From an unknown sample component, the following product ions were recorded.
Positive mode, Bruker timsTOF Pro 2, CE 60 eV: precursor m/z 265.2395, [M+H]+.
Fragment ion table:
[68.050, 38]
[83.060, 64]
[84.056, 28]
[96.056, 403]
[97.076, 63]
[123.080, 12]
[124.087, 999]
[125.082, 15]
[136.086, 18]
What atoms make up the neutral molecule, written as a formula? C15H28N4. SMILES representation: C1Cc2nnc(CCNCC(C(C)C)C(C)C)n2C1.
